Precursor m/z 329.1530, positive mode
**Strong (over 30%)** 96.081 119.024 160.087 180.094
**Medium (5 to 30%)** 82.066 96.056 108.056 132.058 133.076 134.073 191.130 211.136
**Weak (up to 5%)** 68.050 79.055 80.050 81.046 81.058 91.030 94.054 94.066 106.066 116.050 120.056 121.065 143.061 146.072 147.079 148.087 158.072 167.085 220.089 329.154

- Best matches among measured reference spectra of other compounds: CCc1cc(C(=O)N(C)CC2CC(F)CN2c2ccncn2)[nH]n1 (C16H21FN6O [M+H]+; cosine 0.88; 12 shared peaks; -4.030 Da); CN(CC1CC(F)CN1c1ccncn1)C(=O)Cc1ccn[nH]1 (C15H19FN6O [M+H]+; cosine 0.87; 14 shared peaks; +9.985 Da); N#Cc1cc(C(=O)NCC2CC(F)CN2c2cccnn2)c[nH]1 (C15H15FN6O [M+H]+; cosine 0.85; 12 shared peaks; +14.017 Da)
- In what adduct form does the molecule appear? [M+H]+
- Formula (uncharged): C16H17FN6O
- Structure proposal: CN(CC1CC(F)CN1c1ccncn1)C(=O)c1c[nH]c(C#N)c1
- MS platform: Bruker timsTOF Pro 2
- Collision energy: 40 eV
- Collision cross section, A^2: 182.2
